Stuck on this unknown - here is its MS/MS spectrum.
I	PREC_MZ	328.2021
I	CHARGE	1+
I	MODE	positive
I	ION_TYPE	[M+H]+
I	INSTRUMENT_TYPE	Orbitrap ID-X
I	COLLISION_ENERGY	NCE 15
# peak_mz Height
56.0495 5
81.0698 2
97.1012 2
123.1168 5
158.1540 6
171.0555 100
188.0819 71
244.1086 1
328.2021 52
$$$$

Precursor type [M+H]+; M(neutral) = 328.2021 - 1.0073 = 327.1948 Da.
We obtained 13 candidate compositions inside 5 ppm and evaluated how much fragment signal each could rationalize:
C10H27FN7O2P +0.1 ppm, 63%
C19H25N3O2 +0.4 ppm, 100%
C9H23F2N9O2 +1.7 ppm, 47%
C16H26FN3O3 -3.0 ppm, 10%
C19H25N3O2 is favoured by the fragmentation data (+0.4 ppm; RDBE 9).
Major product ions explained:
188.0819 C10H10N3O+, loss of C9H16O
171.0555 C10H7N2O+, loss of C9H19NO
158.1540 C9H20NO+, loss of C10H6N2O
123.1168 C9H15+, loss of C10H11N3O2
56.0495 C3H6N+, loss of C16H20N2O2
Assign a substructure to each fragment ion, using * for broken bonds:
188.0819 *NC(=O)c1cn[nH]c1-c1ccccc1
171.0555 *C(=O)c1cn[nH]c1-c1ccccc1
158.1540 *NC1CCOC(CC(C)C)C1
All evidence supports C19H25N3O2 with the connectivity CC(C)CC1CC(NC(=O)c2cn[nH]c2-c2ccccc2)CCO1.
